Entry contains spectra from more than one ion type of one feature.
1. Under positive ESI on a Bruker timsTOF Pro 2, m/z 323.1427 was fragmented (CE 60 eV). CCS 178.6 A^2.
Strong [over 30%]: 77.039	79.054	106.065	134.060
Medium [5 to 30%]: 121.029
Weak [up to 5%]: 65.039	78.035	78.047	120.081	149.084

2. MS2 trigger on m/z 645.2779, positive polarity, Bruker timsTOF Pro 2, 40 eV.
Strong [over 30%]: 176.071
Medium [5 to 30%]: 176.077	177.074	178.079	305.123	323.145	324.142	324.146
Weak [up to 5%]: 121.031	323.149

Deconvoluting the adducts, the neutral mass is 322.1354 from 323.1427 as [M+H]+, 322.1353 from 645.2779 as [2M+H]+.
1. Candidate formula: C16H22N2O3S
2. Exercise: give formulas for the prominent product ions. from the [M+H]+ precursor, 134.060 C8H8NO+; 120.081 C8H10N+; 106.065 C7H8N+; 79.054 C6H7+; 77.039 C6H5+
3. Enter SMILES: CC(=O)N(C)c1ccc(C(=O)N2CC(C)S(=O)C(C)C2)cc1
